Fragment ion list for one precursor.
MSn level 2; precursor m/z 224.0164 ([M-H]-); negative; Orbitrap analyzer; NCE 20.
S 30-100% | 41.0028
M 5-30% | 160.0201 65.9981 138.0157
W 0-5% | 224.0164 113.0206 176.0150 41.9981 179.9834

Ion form [M-H]-; neutral M computed as 224.0164 + 1.0073 = 225.0237.
Filtering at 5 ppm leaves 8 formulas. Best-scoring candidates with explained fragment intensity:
C10H5F2NO3 -0.3 ppm, 99%
C5H6ClF2N5O +3.5 ppm, 94%
C7H12ClNO3S +4.6 ppm, 94%
C13H4FNO2 +4.8 ppm, 94%
Annotation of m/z 113.0206 as C6H3F2- requires C10H5F2NO3; C13H4FNO2 cannot supply it.
Taking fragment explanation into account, C10H5F2NO3 ranks highest (-0.3 ppm; RDBE 8).
Fragment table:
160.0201 C9H3FNO-, loss of CHFO2
65.9981 C3NO-, loss of C7H4F2O2
Product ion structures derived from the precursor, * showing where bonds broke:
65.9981 *c1cc(*)on1
Output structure O=C(O)c1cc(-c2c(F)cccc2F)no1, formula C10H5F2NO3.
